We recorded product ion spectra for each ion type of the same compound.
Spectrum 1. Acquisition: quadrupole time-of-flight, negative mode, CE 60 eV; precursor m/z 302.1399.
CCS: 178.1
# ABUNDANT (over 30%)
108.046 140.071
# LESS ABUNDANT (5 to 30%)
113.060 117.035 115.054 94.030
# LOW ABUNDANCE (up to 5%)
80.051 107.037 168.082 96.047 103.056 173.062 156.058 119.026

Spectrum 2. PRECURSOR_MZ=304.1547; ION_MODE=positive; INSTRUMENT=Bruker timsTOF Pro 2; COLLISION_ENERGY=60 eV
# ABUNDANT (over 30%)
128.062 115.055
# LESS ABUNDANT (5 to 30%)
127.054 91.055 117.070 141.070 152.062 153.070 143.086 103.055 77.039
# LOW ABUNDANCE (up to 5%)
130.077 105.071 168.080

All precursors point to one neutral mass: 303.1472 from 302.1399 as [M-H]-; 303.1474 from 304.1547 as [M+H]+.
- What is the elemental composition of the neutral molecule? C17H21NO4
- Annotated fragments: from the [M+H]+ precursor, 128.062 C10H8+, 127.054 C10H7+, 117.070 C9H9+, 115.055 C9H7+, 91.055 C7H7+
- Which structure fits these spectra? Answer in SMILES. COC1(C(=O)N2CCC(c3ccccc3C(=O)O)CC2)CC1
- Which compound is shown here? 2-[1-(1-methoxycyclopropanecarbonyl)piperidin-4-yl]benzoic acid
